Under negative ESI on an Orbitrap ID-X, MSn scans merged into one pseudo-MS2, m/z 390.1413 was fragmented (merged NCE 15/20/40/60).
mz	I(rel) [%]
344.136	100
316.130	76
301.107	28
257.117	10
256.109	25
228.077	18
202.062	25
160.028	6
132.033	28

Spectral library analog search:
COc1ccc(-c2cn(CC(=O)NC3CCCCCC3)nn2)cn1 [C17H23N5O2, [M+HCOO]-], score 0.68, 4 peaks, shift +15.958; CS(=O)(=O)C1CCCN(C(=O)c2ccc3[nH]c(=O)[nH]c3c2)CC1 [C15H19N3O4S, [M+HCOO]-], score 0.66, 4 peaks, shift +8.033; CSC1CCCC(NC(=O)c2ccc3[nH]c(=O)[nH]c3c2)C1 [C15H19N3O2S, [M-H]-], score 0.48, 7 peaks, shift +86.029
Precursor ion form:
[M+HCOO]-
What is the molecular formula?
C16H19N5O4
What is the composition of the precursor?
C17H20N5O6-
Major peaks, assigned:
344.136 C16H18N5O4-
Determine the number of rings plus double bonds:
10
Detected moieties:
carboxylic acid, amide, methoxy, benzene ring
Proposed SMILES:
COc1ccc(C(=O)NC2CCC(C(=O)O)CC2)cc1-n1cnnn1
